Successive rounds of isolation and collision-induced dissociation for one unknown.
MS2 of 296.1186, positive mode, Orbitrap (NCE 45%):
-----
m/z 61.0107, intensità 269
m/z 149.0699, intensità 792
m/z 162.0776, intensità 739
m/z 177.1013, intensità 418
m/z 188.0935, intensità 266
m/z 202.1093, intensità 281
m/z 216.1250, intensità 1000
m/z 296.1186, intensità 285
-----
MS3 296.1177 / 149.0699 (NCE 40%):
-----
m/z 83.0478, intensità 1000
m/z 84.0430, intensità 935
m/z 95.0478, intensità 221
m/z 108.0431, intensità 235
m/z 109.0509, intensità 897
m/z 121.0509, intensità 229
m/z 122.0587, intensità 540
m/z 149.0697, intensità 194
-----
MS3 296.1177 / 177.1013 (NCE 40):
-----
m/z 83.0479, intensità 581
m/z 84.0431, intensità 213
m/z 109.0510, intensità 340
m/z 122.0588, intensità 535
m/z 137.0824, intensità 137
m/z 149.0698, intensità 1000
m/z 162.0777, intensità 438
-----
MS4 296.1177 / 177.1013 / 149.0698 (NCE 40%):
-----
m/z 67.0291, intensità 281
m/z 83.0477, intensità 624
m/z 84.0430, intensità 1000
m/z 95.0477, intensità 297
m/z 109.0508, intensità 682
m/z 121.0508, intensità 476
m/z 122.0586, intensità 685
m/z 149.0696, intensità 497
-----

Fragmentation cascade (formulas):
C12H18N5O2S+, minus C6H11O2S gives C6H7N5+
adduct	[M+H]+
formula	C12H17N5O2S
smiles	CCCc1cc(N2CC(S(C)(=O)=O)C2)n2ncnc2n1
